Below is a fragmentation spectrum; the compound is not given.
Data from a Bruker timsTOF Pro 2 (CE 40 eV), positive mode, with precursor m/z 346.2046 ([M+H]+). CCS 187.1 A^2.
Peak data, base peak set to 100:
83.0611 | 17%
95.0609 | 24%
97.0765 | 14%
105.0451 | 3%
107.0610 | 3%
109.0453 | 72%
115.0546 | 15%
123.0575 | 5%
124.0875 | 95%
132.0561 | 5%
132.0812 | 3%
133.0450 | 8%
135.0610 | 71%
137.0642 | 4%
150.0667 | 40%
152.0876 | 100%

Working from [M+H]+: M = 346.2046 - 1.0073 = 345.1973 Da.
Mass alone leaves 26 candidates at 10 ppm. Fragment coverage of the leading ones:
C15H25F2N5O2 -0.9 ppm, 90%
C16H29FN3O2P -2.4 ppm, 91%
C18H24FN5O +2.4 ppm, 95%
C15H28FN5OS -7.3 ppm, 91%
We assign C18H24FN5O, which fits the MS/MS peaks best (+2.4 ppm; RDBE = 9).
Diagnostic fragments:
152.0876 C9H11FN+, loss of C9H14N4O
150.0667 C7H8N3O+, loss of C11H17FN2
135.0610 C9H8F+, loss of C9H17N5O
124.0875 C6H10N3+, loss of C12H15FN2O
109.0453 C7H6F+, loss of C11H19N5O; fluorobenzyl
For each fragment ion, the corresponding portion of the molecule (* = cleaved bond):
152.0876 *NC1CC1c1ccc(F)cc1
150.0667 *C(=O)NCC(*)c1cnn(C)c1
135.0610 *C1CC1c1ccc(F)cc1
109.0453 *C(*)c1ccc(F)cc1
These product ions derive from CN(C)C(CNC(=O)NC1CC1c1ccc(F)cc1)c1cnn(C)c1, molecular formula C18H24FN5O.
